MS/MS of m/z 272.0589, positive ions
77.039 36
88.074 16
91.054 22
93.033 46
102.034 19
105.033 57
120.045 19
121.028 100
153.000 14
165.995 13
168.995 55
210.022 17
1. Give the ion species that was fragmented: [M+H]+
2. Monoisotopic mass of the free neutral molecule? 271.0514
3. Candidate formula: C11H13NO5S
4. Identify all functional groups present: carboxylic acid; sulfonamide; benzene ring; morpholine
5. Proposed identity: 2-(morpholine-4-sulfonyl)benzoic acid
6. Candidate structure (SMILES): O=C(O)c1ccccc1S(=O)(=O)N1CCOCC1
7. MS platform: Bruker timsTOF Pro 2
8. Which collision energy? 40 eV
9. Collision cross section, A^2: 149.0
